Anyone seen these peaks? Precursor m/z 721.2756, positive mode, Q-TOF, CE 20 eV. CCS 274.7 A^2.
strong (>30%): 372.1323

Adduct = [2M+Na]+
Neutral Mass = 349.1426
Formula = C20H19N3O3
Fragments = 372.1323 C20H19N3NaO3+
